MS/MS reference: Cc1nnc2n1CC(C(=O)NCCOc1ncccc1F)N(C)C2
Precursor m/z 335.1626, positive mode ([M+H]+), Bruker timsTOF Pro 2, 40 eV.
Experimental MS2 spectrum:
82.066=7 C5H8N+
84.057=5 C3H6N3+
96.056=2
98.061=31 C5H8NO+
99.060=3
110.072=26
114.036=2 C5H5FNO+
122.072=2
123.093=7
125.083=6
134.072=2
151.099=100
179.094=4
222.136=6
CCS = 169.4
